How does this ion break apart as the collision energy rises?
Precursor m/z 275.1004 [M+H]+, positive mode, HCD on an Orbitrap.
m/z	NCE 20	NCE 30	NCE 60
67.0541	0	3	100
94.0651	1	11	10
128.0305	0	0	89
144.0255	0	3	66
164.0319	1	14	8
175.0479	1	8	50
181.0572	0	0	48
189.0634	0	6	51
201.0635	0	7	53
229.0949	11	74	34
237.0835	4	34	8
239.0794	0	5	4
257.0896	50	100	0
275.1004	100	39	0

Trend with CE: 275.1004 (C12H14F3N2O2+) dominant early, 67.0541 (C5H7+) dominant late.
1. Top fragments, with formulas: 257.0896 C12H12F3N2O+; 237.0835 C12H11F2N2O+; 229.0949 C11H12F3N2+; 201.0635 C9H8F3N2+; 189.0634 C8H8F3N2+; 181.0572 C9H7F2N2+; 175.0479 C7H6F3N2+; 128.0305 C6H4F2N+
2. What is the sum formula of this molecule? C12H13F3N2O2
3. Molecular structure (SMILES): O=C(O)C1CCCN(c2ncccc2C(F)(F)F)C1
